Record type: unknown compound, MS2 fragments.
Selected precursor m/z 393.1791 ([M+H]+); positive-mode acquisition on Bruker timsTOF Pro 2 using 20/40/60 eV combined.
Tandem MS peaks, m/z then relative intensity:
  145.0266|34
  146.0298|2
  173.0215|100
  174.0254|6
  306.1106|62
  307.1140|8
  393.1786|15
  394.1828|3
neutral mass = 392.1712
precursor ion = C21H24F3N2O2+
fragments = 306.1106 C17H15F3NO+; 173.0215 C8H4F3O+; 145.0266 C7H4F3+
formula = C21H23F3N2O2
groups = amide, tertiary amine, benzene ring, morpholine, trifluoromethyl
smiles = CC(NC(=O)c1cccc(C(F)(F)F)c1)C(c1ccccc1)N1CCOCC1
